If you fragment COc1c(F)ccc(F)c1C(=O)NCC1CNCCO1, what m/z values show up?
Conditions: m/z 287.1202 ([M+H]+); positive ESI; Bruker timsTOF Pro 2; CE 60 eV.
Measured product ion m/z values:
101.020 100
157.010 82
129.015 27
114.093 13
88.076 10
81.014 10
109.009 9
75.006 6
137.003 5
72.081 5
70.066 5
81.057 4
